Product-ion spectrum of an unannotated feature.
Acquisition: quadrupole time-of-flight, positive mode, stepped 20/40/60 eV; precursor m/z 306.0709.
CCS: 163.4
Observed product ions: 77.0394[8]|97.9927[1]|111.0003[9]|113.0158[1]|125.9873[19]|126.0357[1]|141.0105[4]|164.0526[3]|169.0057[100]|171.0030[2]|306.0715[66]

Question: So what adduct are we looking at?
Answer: [M+H]+
Question: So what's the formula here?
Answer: C13H14ClF2NO3
Question: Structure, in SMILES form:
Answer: C(=O)(c1ccc(OC)cc1Cl)N1CCC(O)(C(F)F)C1
